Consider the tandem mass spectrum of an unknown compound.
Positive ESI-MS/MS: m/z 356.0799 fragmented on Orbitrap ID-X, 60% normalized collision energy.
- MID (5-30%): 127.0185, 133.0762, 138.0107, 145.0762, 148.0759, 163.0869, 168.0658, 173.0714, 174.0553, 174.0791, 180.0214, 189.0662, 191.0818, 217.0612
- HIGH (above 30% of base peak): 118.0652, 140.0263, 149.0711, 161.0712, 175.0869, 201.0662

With [M+H]+ as the ion type, we get M = 356.0799 - 1.0073 = 355.0726.
Accurate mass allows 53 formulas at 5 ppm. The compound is C18H14ClN3O3 (+0.7 ppm, 13 rings plus double bonds).
My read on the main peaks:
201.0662 C11H9N2O2+, loss of C7H6ClNO
175.0869 C10H11N2O+, loss of C8H4ClNO2
161.0712 C9H9N2O+, loss of C9H6ClNO2
149.0711 C8H9N2O+, loss of C10H6ClNO2
140.0263 C7H7ClN+, loss of C11H8N2O3
Substructures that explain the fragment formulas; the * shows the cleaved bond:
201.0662 *CC(=O)Nc1c(*)oc2nc(C)cc(C)c12
161.0712 *Nc1c(*)oc2nc(C)cc(C)c12
140.0263 *CN(*)c1cccc(Cl)c1
We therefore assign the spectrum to Cc1cc(C)c2c3c(oc2n1)C(=O)N(c1cccc(Cl)c1)CC(=O)N3, a compound of formula C18H14ClN3O3.
